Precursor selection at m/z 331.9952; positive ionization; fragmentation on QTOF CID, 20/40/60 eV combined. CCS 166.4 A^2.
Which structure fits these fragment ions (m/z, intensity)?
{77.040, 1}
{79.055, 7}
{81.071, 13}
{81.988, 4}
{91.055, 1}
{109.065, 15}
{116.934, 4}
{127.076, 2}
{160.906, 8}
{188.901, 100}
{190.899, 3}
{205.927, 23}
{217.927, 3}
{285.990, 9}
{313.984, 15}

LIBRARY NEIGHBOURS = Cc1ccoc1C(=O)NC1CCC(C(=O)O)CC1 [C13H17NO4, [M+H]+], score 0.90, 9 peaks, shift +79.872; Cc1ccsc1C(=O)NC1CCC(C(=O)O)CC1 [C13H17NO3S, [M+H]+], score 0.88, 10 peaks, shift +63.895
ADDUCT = [M+H]+
FORMULA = C12H14BrNO3S
PRECURSOR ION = C12H15BrNO3S+
SMILES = O=C(NCC(CC1CC1)C(=O)O)c1cc(Br)cs1
